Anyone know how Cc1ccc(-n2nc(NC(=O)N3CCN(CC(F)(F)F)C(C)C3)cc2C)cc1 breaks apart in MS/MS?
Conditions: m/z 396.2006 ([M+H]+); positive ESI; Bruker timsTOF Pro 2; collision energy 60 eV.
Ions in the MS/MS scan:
DOMINANT:
145.077,214.098 [C12H12N3O+],131.073,144.081,146.086,171.091 [C11H11N2+],174.067 [C9H8N3O+],147.093
Ion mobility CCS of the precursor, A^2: 200.7
